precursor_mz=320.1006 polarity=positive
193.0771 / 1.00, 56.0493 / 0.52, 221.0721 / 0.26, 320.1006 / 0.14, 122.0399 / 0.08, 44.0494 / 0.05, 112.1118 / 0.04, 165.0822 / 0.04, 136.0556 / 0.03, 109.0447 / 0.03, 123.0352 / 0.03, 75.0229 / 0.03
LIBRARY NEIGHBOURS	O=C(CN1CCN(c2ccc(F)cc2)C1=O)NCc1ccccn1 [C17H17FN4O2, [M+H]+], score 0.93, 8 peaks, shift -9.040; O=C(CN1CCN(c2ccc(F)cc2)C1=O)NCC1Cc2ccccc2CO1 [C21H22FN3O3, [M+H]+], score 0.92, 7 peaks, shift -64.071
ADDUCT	[M+H]+
FORMULA	C13H13F4N3O2
FRAGMENTS	221.0721 C11H10FN2O2+, 193.0771 C10H10FN2O+, 56.0493 C3H6N+
DIAGNOSTIC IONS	109.0447 = fluorobenzyl
RDBE	7
GROUPS	amide; urea; benzene ring; trifluoromethyl; aryl fluoride
SMILES	O=C(CN1CCN(c2ccc(F)cc2)C1=O)NCC(F)(F)F
INSTRUMENT	Orbitrap ID-X, MSn scans merged into one pseudo-MS2
COLLISION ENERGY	merged NCE 15/20/40/60
